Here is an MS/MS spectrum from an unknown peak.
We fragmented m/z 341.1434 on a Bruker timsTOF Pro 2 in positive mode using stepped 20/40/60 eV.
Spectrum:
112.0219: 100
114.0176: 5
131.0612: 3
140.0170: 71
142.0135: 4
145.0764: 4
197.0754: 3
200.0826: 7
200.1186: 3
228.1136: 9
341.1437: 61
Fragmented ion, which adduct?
[M+H]+
Determine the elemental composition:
C18H20N4OS
Substructures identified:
amide, aniline nitrogen, nitrile, benzene ring, thiazole
Suggested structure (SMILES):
CCc1ncc(C(=O)N2CCCN(c3ccccc3C#N)CC2)s1
